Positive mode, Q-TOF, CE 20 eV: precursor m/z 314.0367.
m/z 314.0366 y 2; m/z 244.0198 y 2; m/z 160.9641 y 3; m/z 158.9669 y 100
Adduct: [M+H]+
Formula: C12H12ClN3O3S
Precursor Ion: C12H13ClN3O3S+
Fragments: 158.9669 C6H4ClOS+
Groups: amide; morpholine; thiophene; aryl chloride
Smiles: Cc1csc(C(=O)N2CCOCC2c2ncon2)c1Cl
